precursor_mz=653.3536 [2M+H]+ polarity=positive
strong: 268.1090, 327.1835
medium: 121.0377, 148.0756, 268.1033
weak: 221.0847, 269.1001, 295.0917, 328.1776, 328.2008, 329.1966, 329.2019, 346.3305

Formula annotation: C18H22N4O2
Precursor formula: C36H45N8O4+
Tentative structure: CCCNC(=O)c1ccc(NCc2cccc(NC(C)=O)c2)nc1
Instrument: Bruker timsTOF Pro 2
CE: 20/40/60 eV combined
